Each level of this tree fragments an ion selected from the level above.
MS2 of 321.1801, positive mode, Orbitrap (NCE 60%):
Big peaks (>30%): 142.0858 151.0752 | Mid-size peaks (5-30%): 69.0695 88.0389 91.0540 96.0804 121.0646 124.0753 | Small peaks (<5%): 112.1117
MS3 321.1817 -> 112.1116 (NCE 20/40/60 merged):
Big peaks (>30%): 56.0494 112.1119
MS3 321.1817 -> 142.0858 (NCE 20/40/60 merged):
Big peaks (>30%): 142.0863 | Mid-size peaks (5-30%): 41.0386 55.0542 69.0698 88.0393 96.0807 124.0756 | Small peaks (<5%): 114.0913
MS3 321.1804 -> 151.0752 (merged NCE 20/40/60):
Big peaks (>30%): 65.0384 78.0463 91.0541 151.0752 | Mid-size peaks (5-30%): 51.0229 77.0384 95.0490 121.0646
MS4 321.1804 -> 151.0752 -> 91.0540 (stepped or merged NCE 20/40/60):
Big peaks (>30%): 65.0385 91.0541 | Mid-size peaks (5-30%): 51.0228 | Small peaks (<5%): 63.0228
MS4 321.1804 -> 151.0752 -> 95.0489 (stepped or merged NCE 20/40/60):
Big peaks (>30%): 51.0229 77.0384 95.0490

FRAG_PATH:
C17H25N2O4+ -(C10H11NO4)-> C7H14N+
C17H25N2O4+ -(C10H13NO2)-> C7H12NO2+
C17H25N2O4+ -(C8H14N2O2)-> C9H11O2+ -(C2H4O2)-> C7H7+
C17H25N2O4+ -(C8H14N2O2)-> C9H11O2+ -(C3H4O)-> C6H7O+
Identify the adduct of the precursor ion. [M+H]+. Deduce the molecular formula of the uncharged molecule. C17H24N2O4. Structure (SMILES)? c1cc(OCC)ccc1NC(=O)CC(C(=O)O)N1CCCCC1.
